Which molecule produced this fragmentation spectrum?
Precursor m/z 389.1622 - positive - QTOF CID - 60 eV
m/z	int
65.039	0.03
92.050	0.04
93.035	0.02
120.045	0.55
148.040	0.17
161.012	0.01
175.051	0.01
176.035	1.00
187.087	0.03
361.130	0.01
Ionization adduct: [M+H]+. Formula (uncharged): C22H20N4O3. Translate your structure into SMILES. Cn1c(=O)oc2c(C(=O)Nc3cc(C4CCC4)nn3-c3ccccc3)cccc21.
